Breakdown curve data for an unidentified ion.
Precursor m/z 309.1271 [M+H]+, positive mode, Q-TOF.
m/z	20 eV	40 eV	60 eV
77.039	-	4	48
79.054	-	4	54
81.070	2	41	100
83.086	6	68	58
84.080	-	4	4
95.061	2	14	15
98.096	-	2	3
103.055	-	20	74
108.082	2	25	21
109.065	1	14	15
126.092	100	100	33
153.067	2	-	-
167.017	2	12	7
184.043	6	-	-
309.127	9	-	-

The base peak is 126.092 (C7H12NO+) when the collision energy is low and 81.070 (C6H9+) when it is high.
Peak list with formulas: 167.017 C8H7O2S+; 126.092 C7H12NO+; 109.065 C7H9O+; 108.082 C7H10N+; 103.055 C8H7+; 95.061 C5H7N2+; 83.086 C6H11+; 81.070 C6H9+
Suggest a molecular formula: C15H20N2O3S
Which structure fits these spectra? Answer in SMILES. c1cccc2c1C(NC1CCC(C(N)=O)CC1)CS2(=O)=O
